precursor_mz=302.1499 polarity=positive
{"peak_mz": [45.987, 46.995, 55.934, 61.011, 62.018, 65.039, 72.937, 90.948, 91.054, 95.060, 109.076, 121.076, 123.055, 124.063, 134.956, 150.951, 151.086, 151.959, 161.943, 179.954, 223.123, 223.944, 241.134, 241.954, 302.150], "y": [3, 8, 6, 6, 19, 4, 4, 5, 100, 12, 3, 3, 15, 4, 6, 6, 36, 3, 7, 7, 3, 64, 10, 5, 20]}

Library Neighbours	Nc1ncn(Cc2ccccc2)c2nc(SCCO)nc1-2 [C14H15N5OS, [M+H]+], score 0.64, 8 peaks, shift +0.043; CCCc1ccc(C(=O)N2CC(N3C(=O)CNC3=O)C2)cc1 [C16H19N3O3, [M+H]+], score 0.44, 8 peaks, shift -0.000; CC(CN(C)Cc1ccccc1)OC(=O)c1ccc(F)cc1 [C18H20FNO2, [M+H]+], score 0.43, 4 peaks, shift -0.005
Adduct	[M+H]+
Neutral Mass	301.1426
Formula	C16H19N3O3
Name	rac-(2R,3R)-N-(benzyloxy)-3-(1-methyl-1H-pyrazol-4-yl)oxolane-2-carboxamide
Smiles	Cn1cc(C2CCOC2C(=O)NOCc2ccccc2)cn1
Instrument	Orbitrap ID-X
Collision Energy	stepped or merged NCE 15/20/30/60
